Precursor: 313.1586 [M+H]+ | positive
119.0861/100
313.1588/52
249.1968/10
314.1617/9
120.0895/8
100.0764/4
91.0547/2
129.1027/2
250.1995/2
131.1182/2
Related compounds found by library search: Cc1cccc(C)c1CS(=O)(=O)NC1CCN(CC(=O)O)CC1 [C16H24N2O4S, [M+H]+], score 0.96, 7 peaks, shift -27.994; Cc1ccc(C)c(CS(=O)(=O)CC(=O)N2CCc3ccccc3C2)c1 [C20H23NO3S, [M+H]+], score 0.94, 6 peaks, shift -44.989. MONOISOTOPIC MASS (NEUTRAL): 312.1508. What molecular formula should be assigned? C15H24N2O3S. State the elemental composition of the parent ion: C15H25N2O3S+. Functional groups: tertiary amine; sulfonamide; benzene ring; morpholine. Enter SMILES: CCc1ccc(CS(=O)(=O)NCC2CN(C)CCO2)cc1. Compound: 1-(4-ethylphenyl)-N-[(4-methylmorpholin-2-yl)methyl]methanesulfonamide. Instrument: Bruker timsTOF Pro 2. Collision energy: 20 eV. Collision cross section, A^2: 172.6.
